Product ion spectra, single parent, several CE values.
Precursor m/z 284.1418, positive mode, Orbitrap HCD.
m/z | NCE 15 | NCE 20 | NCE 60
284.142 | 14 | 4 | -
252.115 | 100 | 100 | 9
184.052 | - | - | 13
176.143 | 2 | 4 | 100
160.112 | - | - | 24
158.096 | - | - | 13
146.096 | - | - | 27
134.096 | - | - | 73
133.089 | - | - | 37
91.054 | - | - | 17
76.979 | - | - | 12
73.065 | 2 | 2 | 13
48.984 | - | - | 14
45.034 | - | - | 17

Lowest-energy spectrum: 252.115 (C14H19ClNO+) on top. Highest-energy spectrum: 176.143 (C12H18N+) on top.
Adduct: [M+H]+
Fragments: 252.115 C14H19ClNO+, 184.052 C9H11ClNO+, 176.143 C12H18N+, 160.112 C11H14N+, 158.096 C11H12N+, 146.096 C10H12N+, 134.096 C9H12N+, 133.089 C9H11N+
Formula: C15H22ClNO2
Class: Benzenoids > Benzene and substituted derivatives > Anilides
Smiles: CCc1cccc(C)c1N(C(=O)CCl)C(C)COC
Name: S-Metolachlor
